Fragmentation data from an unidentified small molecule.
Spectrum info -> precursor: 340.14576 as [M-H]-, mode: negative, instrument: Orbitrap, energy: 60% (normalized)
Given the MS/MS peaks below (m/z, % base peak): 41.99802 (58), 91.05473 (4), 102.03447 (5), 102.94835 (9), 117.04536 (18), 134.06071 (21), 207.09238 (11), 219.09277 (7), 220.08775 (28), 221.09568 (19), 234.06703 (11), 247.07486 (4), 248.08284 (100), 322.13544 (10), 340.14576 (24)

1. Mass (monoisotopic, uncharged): 341.1528
2. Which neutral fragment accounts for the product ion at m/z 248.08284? C7H8
3. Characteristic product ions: 41.99802 = cyanate
4. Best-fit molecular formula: C22H19N3O
5. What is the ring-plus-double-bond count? 15
6. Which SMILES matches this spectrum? Cc1cccc(C(=O)Nc2c(-c3ccccc3)nc3cc(C)ccn23)c1
